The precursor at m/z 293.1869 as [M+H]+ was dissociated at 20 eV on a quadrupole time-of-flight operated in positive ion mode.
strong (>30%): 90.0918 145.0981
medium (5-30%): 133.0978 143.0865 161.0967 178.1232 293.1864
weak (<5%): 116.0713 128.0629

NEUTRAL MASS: 292.1787
PRECURSOR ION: C16H25N2O3+
FRAGMENTS: 178.1232 C11H16NO+, 161.0967 C11H13O+, 145.0981 C6H13N2O2+, 143.0865 C11H11+, 133.0978 C5H13N2O2+, 90.0918 C4H12NO+
FORMULA: C16H24N2O3
RDBE: 6
SMILES: CCC(CO)NC(=O)NCC1CCOC1c1ccccc1
